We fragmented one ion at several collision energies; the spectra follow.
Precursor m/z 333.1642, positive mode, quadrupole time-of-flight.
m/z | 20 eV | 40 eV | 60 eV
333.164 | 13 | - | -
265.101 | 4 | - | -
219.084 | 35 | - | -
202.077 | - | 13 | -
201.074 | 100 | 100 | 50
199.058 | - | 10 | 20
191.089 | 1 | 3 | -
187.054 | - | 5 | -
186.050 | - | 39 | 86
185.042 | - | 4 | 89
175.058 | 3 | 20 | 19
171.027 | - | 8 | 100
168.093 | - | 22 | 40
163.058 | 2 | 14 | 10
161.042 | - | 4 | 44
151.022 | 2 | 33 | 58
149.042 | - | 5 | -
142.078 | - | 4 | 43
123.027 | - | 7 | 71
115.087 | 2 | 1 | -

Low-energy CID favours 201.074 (C13H13S+), whereas high-energy CID favours 171.027 (C11H7S+).
What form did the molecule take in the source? [M+H]+. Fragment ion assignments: 219.084 C13H15OS+; 201.074 C13H13S+; 199.058 C13H11S+; 186.050 C12H10S+; 185.042 C12H9S+; 175.058 C11H11S+; 171.027 C11H7S+; 163.058 C10H11S+. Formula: C18H24N2O2S. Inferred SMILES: Cc1ccc(SC2CCCC2)c(C(=O)N2CCC(C(N)=O)C2)c1.
